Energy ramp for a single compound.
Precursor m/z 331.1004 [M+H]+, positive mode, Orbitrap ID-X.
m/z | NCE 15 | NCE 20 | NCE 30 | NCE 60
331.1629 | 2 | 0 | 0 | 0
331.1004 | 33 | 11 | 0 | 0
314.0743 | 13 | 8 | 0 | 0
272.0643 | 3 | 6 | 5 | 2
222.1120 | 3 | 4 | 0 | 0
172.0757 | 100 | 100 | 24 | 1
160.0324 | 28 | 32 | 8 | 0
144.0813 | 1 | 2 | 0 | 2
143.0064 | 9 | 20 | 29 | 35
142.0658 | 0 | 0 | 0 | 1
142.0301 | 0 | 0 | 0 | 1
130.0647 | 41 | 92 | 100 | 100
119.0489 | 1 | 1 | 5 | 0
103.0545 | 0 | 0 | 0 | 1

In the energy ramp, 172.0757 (C11H10NO+) starts as the base peak and 130.0647 (C9H8N+) ends as it.
Which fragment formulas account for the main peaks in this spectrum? 314.0743 C18H14ClFNO+; 172.0757 C11H10NO+; 160.0324 C7H8ClFN+; 143.0064 C7H5ClF+; 130.0647 C9H8N+. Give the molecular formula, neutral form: C18H16ClFN2O. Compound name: N-[(3-CHLORO-4-FLUOROPHENYL)METHYL]-3-(1H-INDOL-5-YL)PROPANAMIDE. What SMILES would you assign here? O=C(CCc1ccc2[nH]ccc2c1)NCc1ccc(F)c(Cl)c1.
